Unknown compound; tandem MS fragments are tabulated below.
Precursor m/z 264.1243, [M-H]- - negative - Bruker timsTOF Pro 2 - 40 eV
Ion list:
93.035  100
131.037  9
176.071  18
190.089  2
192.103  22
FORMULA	C14H19NO4
SMILES	CCOc1ccccc1C(=O)NC(C(=O)O)C(C)C
